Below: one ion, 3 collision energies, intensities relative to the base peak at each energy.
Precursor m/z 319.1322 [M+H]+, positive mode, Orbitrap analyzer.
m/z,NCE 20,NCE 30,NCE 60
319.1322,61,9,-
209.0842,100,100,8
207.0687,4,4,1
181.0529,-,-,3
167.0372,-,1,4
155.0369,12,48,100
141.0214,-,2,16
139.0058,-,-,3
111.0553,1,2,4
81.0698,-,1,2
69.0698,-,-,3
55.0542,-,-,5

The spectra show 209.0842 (C11H14ClN2+) as the strongest signal at low energy, with 155.0369 (C7H8ClN2+) taking its place at high energy.
Can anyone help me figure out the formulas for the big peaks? 209.0842 C11H14ClN2+, 155.0369 C7H8ClN2+, 141.0214 C6H6ClN2+. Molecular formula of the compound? C16H19ClN4O. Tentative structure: Cc1cnc(OCC2CCCN(c3ccncc3Cl)C2)nc1.
